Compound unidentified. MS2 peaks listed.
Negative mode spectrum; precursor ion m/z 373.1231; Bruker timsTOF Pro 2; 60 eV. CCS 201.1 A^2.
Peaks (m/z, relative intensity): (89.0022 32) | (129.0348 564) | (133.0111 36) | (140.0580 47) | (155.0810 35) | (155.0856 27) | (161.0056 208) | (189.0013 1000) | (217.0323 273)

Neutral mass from [M-H]-: 373.1231 + 1.0073 = 374.1304 Da.
115 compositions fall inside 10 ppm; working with C19H22N2O4S (+0.9 ppm; RDBE 10).
Observed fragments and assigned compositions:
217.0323 C12H9O2S-, loss of C7H12N2O2
189.0013 C10H5O2S-, loss of C9H16N2O2
161.0056 C9H5OS-, loss of C10H16N2O3
155.0810 C7H11N2O2-, loss of C12H10O2S
140.0580 C6H8N2O2-, loss of C13H13O2S
89.0022 C6HO-, loss of C13H20N2O3S
Q: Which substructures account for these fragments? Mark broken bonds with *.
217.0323 *c1ccc(-c2ccc3c(c2)OCCO3)s1
155.0810 *C(=O)NC(C)C(=O)NCCC
So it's CCCNC(=O)C(C)NC(=O)c1ccc(-c2ccc3c(c2)OCCO3)s1, which fits C19H22N2O4S.
Heads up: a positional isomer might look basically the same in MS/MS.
